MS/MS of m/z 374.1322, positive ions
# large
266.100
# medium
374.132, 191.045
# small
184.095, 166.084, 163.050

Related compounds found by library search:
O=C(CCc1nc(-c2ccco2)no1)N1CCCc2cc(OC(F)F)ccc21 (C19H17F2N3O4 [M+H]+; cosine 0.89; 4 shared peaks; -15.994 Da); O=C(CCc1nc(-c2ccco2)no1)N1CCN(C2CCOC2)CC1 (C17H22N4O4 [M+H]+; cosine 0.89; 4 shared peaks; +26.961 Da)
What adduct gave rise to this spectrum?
[M+H]+
How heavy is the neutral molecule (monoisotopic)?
373.1249
MolecularFormula:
C16H18F3N3O4
Deduce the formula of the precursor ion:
C16H19F3N3O4+
Proposed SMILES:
O=C(CCc1nc(-c2ccoc2)no1)N1CCCC(O)(C(F)(F)F)CC1
Which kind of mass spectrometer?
Orbitrap ID-X
Collision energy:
NCE 20
